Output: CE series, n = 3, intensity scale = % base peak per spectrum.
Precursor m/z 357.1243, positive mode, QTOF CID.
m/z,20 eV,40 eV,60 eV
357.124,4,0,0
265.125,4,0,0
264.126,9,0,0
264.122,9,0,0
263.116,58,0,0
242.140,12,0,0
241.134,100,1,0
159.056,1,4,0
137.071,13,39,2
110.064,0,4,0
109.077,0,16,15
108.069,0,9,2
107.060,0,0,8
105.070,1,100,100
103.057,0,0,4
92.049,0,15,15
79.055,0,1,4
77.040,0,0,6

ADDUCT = [M+Na]+
FRAGMENTS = 263.116 C15H16N2NaO+, 137.071 C7H9N2O+, 109.077 C6H9N2+, 105.070 C8H9+, 92.049 C6H6N+
FORMULA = C17H22N2O3S
SMILES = CCS(=O)(=O)Nc1ccc(NC(C)c2ccccc2)cc1OC
NAME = N-{2-methoxy-4-[(1-phenylethyl)amino]phenyl}ethane-1-sulfonamide
